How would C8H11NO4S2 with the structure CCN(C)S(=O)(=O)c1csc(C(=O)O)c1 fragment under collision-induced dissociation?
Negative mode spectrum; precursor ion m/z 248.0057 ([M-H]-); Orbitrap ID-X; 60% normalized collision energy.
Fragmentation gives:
56.9800=10%
63.9620=24% O2S-
64.9698=25% HO2S-
80.9799=11% C4HS-
81.9878=5% C4H2S-
82.9956=100% C4H3S-
91.9807=7% CH2NO2S-
122.0276=3% C3H8NO2S-
146.9574=12% C4H3O2S2-
